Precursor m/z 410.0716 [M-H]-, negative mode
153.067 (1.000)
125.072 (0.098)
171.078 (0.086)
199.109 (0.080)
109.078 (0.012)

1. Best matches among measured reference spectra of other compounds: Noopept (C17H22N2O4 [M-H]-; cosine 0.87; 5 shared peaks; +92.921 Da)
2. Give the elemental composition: C17H22BrN3O4
3. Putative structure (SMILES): CCOC(=O)CNC(=O)C1CCCN1C(=O)NCc1cccc(Br)c1
4. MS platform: Bruker timsTOF Pro 2
5. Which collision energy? 40 eV
6. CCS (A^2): 190.5
